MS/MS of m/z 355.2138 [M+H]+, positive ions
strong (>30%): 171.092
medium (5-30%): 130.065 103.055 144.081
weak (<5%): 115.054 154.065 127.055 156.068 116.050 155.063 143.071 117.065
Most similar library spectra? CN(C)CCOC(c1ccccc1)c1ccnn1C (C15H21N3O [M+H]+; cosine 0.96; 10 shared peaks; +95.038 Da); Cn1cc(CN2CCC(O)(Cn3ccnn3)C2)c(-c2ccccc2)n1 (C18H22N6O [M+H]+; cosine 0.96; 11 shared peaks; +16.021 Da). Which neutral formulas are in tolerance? C15H29F3N4S (+0.1 ppm), C17H35FO2S2 (+0.8 ppm), C20H26N4O2 (+2.7 ppm), C17H30ClF3N2 (+4.4 ppm), C15H32FN2O4P (-5.2 ppm); 37 CHNOPSFCl formulas within 10 ppm. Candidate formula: C20H26N4O2. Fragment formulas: 171.092 C11H11N2+; 154.065 C11H8N+. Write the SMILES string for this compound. Cn1cc(CN2CCN(C(=O)C3CCCO3)CC2)c(-c2ccccc2)n1. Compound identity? 1-[(1-methyl-3-phenyl-1H-pyrazol-4-yl)methyl]-4-(oxolane-2-carbonyl)piperazine. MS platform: Bruker timsTOF Pro 2. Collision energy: stepped 20/40/60 eV. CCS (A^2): 186.8.
